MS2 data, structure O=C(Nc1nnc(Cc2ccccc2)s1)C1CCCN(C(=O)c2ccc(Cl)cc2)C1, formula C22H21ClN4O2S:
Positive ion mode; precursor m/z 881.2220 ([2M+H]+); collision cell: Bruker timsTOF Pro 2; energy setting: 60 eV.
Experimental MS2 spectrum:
138.9956  40; 192.0593  14; 250.0633  100; 251.0618  11; 251.0725  14
